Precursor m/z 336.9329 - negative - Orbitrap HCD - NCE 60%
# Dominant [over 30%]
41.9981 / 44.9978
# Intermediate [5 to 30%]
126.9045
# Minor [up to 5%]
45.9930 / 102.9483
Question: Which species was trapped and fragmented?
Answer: [M+HCOO]-
Question: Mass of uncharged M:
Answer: 291.9345
Question: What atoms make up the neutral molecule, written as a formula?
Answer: C7H5IN2O3
Question: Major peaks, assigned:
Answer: 126.9045 I-, 41.9981 CNO-
Question: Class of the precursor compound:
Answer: Benzoic acids and derivatives
Question: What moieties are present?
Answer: amide, nitro, benzene ring
Question: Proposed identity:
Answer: 4-Iodo-3-nitrobenzamide
Question: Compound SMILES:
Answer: NC(=O)c1ccc(I)c([N+](=O)[O-])c1
